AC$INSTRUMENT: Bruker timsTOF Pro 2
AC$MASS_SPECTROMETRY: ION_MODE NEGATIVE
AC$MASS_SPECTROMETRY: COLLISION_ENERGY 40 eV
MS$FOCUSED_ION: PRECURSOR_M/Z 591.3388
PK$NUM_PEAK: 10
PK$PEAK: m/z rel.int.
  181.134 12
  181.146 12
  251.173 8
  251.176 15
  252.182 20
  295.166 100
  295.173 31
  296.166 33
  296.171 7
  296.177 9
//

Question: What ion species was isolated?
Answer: [2M-H]-
Question: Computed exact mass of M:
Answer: 296.1736
Question: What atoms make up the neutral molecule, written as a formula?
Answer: C15H24N2O4
Question: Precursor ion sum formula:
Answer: C30H47N4O8-
Question: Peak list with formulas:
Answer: 295.166 C15H23N2O4-; 251.176 C14H23N2O2-; 181.134 C10H17N2O-
Question: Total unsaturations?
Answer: 5
Question: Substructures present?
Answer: carboxylic acid; amide; piperidine; pyrrolidine
Question: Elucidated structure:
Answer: CCCC(=O)N1CCCC1C(=O)N1CCCC(C(=O)O)C1
Question: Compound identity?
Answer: 1-(1-butanoylpyrrolidine-2-carbonyl)piperidine-3-carboxylic acid
